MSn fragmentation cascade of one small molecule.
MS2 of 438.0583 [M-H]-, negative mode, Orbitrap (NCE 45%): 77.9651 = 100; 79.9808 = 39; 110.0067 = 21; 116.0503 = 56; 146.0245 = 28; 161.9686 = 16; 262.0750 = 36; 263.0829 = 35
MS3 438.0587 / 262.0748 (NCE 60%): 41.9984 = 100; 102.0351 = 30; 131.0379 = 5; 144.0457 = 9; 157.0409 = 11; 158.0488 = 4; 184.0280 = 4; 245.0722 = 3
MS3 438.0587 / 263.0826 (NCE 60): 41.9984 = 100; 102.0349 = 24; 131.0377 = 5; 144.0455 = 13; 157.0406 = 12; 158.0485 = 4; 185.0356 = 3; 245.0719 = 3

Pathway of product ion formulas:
C21H16N3O4S2-, minus C5H6NO2S2 gives C16H10N2O2-
C21H16N3O4S2-, minus C5H5NO2S2 gives C16H11N2O2-
Q: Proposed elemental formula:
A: C21H17N3O4S2
Q: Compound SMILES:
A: NS(=O)(=O)c1ccc(CNC(=O)c2ccccc2-c2ncc(-c3ccccc3)o2)s1
